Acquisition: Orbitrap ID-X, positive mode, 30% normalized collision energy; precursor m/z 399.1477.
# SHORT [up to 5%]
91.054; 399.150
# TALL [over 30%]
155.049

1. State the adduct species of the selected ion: [M+H]+
2. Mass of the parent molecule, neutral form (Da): 398.1413
3. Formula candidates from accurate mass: C20H22N4O3S (-2.1 ppm), C11H21F2N8O4P (+3.2 ppm), C10H23ClF4N8S (+3.3 ppm), C20H19FN4O4 (+3.5 ppm), C15H25F2N2O6P (-3.5 ppm); 72 CHNOPSFCl formulas within 5 ppm
4. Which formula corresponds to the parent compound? C20H22N4O3S
5. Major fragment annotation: 155.049 C11H7O+
6. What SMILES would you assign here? Cn1cnc(S(=O)(=O)N2CCCN(C(=O)c3cccc4ccccc34)CC2)c1
